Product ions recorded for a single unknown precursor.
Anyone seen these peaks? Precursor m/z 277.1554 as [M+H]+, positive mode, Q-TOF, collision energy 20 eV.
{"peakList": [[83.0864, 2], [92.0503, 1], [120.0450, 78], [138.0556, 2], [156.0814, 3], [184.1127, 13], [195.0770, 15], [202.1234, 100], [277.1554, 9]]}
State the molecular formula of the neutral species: C15H20N2O3
Give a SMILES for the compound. O=C(O)CNC(=O)c1ccccc1NC1CCCCC1
